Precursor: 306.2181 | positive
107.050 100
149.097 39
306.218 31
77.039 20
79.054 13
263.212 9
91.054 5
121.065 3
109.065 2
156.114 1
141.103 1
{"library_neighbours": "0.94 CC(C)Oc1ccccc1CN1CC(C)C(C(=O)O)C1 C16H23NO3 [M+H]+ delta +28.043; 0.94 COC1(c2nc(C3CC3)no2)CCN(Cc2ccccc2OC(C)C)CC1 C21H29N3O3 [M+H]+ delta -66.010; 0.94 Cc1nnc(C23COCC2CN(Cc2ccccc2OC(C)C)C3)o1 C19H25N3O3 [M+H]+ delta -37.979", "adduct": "[M+H]+", "formula": "C17H27N3O2", "diagnostic_ions": "91.054 = benzyl/tropylium, 77.039 = phenyl", "smiles": "CC(C)Oc1ccccc1CN1CCCCC1CNC(N)=O", "instrument": "Bruker timsTOF Pro 2", "collision_energy": "stepped 20/40/60 eV", "ccs": "170.1"}
